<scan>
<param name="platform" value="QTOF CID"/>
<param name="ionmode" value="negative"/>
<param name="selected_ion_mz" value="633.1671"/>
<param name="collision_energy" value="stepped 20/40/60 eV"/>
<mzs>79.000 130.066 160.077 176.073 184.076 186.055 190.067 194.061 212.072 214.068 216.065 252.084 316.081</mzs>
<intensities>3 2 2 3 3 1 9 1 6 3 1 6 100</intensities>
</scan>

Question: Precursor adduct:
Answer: [2M-H]-
Question: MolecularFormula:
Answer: C14H14F3NO4
Question: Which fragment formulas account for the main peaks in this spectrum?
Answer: 316.081 C14H13F3NO4-, 252.084 C13H12F2NO2-
Question: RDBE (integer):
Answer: 7
Question: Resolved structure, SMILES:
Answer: O=C(O)C1Cc2ccccc2CN1C(=O)COCC(F)(F)F
